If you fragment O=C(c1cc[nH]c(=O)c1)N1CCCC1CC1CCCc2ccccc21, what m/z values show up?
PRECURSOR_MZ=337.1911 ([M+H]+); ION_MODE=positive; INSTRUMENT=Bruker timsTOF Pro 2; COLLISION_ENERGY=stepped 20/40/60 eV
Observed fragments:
{"mz": [337.193,131.086,122.024,91.055,94.029,207.113,191.082,117.070,129.070,95.037,193.098,96.045], "intensity": [100.0,39.6,33.7,14.2,9.1,8.7,7.3,6.7,4.7,4.0,3.7,3.6], "ann": ["C21H25N2O2+","C10H11+","C6H4NO2+","C7H7+","C5H4NO+","C11H15N2O2+","C10H11N2O2+","C9H9+","C10H9+","C5H5NO+","C10H13N2O2+","C5H6NO+"]}
CCS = 178.7
